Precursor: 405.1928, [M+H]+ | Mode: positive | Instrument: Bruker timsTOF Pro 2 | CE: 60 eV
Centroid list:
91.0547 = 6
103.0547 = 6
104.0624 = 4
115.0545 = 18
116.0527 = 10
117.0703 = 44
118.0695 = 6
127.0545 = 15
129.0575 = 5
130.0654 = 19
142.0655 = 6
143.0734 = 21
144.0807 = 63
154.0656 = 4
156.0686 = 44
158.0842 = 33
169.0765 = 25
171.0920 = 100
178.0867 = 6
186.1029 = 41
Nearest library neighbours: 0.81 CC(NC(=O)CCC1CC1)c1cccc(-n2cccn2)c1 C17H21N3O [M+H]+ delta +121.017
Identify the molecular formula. C23H24N4O3
Peak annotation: 186.1029 C11H12N3+; 171.0920 C11H11N2+; 169.0765 C11H9N2+; 158.0842 C10H10N2+; 156.0686 C10H8N2+; 144.0807 C10H10N+; 143.0734 C10H9N+; 117.0703 C9H9+
Best-matching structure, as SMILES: CC(NC(=O)COc1cccc(N2CCCC2=O)c1)c1ccc(-n2ccnc2)cc1
Compound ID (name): N-{1-[4-(1H-imidazol-1-yl)phenyl]ethyl}-2-[3-(2-oxopyrrolidin-1-yl)phenoxy]acetamide
